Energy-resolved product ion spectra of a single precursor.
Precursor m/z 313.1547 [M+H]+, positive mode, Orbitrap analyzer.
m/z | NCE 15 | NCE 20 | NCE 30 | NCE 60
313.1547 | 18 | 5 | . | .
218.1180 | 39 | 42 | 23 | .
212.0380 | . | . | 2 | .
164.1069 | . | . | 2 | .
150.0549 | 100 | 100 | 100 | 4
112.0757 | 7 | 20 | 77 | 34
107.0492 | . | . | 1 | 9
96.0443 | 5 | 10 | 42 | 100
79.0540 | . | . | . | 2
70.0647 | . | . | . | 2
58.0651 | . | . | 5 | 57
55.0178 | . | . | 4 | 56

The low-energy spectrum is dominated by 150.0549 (C8H8NO2+), the high-energy spectrum by 96.0443 (C5H6NO+).
FRAGMENTS: 218.1180 C13H16NO2+, 150.0549 C8H8NO2+, 112.0757 C6H10NO+, 96.0443 C5H6NO+, 58.0651 C3H8N+, 55.0178 C3H3O+
FORMULA: C18H20N2O3
SMILES: CC1CN(C(=O)CCn2ccccc2=O)Cc2ccccc2O1
